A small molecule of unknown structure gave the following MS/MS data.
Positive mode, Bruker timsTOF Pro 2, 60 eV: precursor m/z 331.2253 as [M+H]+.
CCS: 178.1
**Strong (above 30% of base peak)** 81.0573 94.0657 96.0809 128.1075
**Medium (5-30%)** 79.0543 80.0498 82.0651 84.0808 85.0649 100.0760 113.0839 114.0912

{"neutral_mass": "330.2168", "precursor_ion": "C17H27N6O+", "fragments": "128.1075 C7H14NO+, 96.0809 C6H10N+, 94.0657 C6H8N+, 82.0651 C5H8N+, 81.0573 C5H7N+", "formula": "C17H26N6O", "rdbe": "8", "smiles": "COC1CC(CN(C)Cc2cn(Cc3cccnc3)nn2)N(C)C1"}
